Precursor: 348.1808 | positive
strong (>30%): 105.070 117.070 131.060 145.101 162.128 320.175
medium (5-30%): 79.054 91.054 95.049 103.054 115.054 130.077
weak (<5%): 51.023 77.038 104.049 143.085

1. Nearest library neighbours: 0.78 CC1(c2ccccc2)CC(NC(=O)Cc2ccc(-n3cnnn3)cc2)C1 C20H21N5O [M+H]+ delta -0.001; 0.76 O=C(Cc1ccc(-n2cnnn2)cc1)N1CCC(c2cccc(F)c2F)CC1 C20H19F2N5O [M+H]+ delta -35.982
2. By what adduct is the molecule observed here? [M+H]+
3. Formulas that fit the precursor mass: C11H27ClFN5O4 (-0.1 ppm), C20H21N5O (-3.1 ppm), C13H26N5O4P (+3.7 ppm), C12H23ClFN9 (-4.0 ppm), C14H25F4NO4 (+4.5 ppm); 21 CHNOPSFCl formulas within 5 ppm
4. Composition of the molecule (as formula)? C20H21N5O
5. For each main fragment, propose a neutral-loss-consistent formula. 162.128 C11H16N+; 145.101 C11H13+; 117.070 C9H9+
6. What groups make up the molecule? amide; benzene ring
7. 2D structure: CCC1c2ccccc2CCN1C(=O)Cc1ccc(-n2cnnn2)cc1
8. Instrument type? Orbitrap ID-X, MSn scans merged into one pseudo-MS2
9. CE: merged NCE 15/20/40/60
